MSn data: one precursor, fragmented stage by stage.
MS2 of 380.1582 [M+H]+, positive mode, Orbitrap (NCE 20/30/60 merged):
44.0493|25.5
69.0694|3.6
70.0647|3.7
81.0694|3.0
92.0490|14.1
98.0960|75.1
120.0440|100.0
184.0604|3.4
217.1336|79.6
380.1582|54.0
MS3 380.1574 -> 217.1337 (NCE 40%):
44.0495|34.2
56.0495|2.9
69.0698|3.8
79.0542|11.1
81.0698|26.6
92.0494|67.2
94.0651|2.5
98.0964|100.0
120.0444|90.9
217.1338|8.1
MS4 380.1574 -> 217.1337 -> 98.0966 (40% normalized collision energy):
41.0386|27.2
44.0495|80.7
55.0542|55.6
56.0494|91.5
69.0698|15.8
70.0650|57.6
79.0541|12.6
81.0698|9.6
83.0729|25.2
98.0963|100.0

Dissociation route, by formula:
C19H21F3N3O2+ -(C6H4F3NO)-> C13H17N2O+ -(C7H5NO)-> C6H12N+
- Neutral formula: C19H20F3N3O2
- What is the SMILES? O=C(Cc1cccnc1)N1CCCC(COc2ncccc2C(F)(F)F)C1
